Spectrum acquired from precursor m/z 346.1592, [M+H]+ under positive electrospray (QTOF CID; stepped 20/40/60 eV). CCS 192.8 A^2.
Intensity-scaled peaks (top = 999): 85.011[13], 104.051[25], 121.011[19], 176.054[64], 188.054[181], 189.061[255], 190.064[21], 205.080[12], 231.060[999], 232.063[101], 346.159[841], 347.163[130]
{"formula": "C18H23N3O2S", "smiles": "Cc1nc(-c2ccccc2)sc1CNC(=O)NC1CCC(O)CC1"}
